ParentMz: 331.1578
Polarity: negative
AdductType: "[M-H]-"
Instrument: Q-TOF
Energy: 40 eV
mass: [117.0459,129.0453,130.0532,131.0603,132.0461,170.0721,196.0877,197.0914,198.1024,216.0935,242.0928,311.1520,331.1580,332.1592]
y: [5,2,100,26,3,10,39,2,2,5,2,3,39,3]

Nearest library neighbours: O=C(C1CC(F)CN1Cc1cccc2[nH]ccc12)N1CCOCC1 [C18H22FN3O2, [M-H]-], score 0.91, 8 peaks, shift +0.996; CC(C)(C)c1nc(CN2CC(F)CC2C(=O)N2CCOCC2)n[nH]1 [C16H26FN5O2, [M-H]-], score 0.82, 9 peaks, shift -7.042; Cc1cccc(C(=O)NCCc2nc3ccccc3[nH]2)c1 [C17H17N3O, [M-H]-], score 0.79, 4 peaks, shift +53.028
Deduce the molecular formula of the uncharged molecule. C17H21FN4O2
Present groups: amide, tertiary amine, benzene ring, morpholine, pyrrolidine, pyrazole
Tentative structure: C(=O)(C1CC(F)CN1Cc1ccc2cn[nH]c2c1)N1CCOCC1
